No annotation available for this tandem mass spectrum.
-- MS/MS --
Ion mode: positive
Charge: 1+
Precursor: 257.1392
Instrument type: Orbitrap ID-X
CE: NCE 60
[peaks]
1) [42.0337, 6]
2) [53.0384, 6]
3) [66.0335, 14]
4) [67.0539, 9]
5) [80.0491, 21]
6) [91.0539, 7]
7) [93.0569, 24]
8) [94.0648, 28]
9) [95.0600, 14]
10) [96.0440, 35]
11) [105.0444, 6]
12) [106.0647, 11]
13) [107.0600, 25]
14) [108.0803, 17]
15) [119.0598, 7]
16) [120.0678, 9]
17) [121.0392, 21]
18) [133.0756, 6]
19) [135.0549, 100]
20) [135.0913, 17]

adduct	[M+H]+
neutral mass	256.1324
precursor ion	C14H17N4O+
fragments	135.0549 C7H7N2O+; 121.0392 C6H5N2O+; 107.0600 C6H7N2+; 93.0569 C6H7N+; 80.0491 C5H6N+
formula	C14H16N4O
rdbe	9
groups	amide, pyridine, pyrazole
smiles	Cn1ncc(C2CCC2)c1C(=O)Nc1ccncc1
